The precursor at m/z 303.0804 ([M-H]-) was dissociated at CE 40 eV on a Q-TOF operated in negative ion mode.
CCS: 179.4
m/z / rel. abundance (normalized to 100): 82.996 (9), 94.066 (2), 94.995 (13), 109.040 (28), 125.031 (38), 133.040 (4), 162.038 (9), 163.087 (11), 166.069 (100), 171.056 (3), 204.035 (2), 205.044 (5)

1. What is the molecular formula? C15H16N2O3S
2. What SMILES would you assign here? O=C(O)C1CCN(C(=O)c2cccn2Cc2cccs2)C1
